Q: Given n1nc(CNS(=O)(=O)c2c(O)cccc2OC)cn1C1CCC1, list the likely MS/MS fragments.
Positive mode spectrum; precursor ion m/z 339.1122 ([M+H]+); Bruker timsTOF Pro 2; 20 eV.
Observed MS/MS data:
mz,intensity,formula
79.055,71,C6H7+
80.050,22,
81.071,44,C6H9+
93.058,20,
108.082,999,
126.092,211,
136.088,115,C7H10N3+
141.103,21,
153.114,394,C7H13N4+
215.061,297,C7H11N4O2S+
322.087,98,C14H16N3O4S+
339.113,484,C14H19N4O4S+
CCS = 178.6
